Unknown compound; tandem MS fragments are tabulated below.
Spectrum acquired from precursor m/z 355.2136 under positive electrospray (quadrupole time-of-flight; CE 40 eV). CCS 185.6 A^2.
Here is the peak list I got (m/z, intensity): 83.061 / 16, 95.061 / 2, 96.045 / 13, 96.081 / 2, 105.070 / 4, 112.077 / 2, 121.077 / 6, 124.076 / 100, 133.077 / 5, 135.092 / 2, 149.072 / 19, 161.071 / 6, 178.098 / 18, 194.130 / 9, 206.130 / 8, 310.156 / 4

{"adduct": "[M+H]+", "formula": "C20H26N4O2", "groups": "amide, lactam, benzene ring, imidazole", "name": "N-{[(2R,3S)-1-ethyl-2-(1-methyl-1H-imidazol-2-yl)-5-oxopyrrolidin-3-yl]methyl}-2-(4-methylphenyl)acetamide", "smiles": "CCN1C(=O)CC(CNC(=O)Cc2ccc(C)cc2)C1c1nccn1C"}
